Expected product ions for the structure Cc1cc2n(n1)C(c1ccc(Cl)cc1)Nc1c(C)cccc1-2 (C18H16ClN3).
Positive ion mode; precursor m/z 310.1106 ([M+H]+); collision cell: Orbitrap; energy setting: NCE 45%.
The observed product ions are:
"Mass","Abundance","Annotation"
"198.103","100","C12H12N3+"
"310.111","73","C18H17ClN3+"
"125.015","41","C7H6Cl+"
"184.087","19","C11H10N3+"
"185.095","18","C11H11N3+"
"171.092","15","C11H11N2+"
"293.084","14","C18H14ClN2+"
"269.084","13",""
"258.115","7","C18H14N2+"
"242.073","7",""
"254.073","6",""
"295.087","6","C17H14ClN3+"
"172.100","6","C11H12N2+"
"257.108","5","C18H13N2+"
"207.104","5",""
"157.076","5","C10H9N2+"
"268.077","5",""
"252.058","5",""
"308.095","4",""
"274.135","4","C18H16N3+"
